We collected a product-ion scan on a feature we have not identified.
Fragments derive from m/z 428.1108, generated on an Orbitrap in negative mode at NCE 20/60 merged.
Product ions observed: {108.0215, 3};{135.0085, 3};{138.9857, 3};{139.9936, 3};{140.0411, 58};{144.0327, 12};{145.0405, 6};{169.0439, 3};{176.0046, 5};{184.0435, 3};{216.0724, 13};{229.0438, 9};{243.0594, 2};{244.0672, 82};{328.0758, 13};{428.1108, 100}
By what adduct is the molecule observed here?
[M-H]-
What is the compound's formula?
C21H23N3O3S2
Groups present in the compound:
amide, sulfonamide, benzene ring, thiazole
Please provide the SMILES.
CC(C)c1csc(NC(=O)c2ccc(S(=O)(=O)N(C)Cc3ccccc3)cc2)n1
